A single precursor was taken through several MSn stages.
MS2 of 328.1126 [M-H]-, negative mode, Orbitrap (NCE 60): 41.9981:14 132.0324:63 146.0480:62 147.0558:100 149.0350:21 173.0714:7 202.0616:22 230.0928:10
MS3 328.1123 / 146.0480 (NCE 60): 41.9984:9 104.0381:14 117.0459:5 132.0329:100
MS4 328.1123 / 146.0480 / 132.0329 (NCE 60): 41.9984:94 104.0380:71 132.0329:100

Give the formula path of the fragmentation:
C17H18N3O2S-, minus C9H12NOS gives C8H6N2O-, minus CH2 gives C7H4N2O-
{"formula": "C17H19N3O2S", "smiles": "O=C(NCC(C)Cc1cccs1)c1ccc2[nH]c(=O)n(C)c2c1"}
